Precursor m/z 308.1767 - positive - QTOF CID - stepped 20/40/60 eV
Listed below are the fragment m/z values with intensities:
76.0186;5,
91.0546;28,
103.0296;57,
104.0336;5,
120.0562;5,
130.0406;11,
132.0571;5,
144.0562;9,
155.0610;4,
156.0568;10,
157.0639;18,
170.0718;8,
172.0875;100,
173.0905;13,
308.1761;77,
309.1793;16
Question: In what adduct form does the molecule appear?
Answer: [M+H]+
Question: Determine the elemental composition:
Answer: C19H21N3O
Question: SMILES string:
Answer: N#Cc1ccc(N2CCC(OCCCc3ccccc3)C2)nc1
Question: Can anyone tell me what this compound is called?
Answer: 6-[3-(3-phenylpropoxy)pyrrolidin-1-yl]pyridine-3-carbonitrile
